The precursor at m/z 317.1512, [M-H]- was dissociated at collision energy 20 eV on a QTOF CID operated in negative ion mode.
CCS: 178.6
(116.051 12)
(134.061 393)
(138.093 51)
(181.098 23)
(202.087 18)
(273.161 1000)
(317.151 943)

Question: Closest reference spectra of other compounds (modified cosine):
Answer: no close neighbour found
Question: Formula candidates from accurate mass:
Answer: C8H24FN6O4P (+1.3 ppm), C17H22N2O4 (+1.6 ppm), C18H18N6 (-2.6 ppm), C17H23ClN4 (-8.3 ppm); 33 CHNOPSFCl formulas within 10 ppm
Question: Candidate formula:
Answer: C17H22N2O4
Question: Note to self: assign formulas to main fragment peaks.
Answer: 273.161 C16H21N2O2-, 138.093 C8H12NO-, 134.061 C8H8NO-
Question: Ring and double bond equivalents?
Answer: 8
Question: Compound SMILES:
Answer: Cc1ccccc1C(=O)NC1CCN(C(C(=O)O)C(C)C)C1=O
